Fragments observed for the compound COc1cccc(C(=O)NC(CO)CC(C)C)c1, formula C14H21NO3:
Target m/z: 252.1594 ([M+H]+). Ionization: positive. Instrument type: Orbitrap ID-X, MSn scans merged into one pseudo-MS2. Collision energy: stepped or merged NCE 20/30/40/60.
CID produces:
# mass  Height  Annotation
51.023  147
55.054  101  C4H7+
63.023  164  C5H3+
64.031  160  C5H4+
77.038  172  C6H5+
83.085  226  C6H11+
92.026  463  C6H4O+
95.049  551  C6H7O+
100.112  179  C6H14N+
125.059  608  C7H9O2+
135.044  1000  C8H7O2+
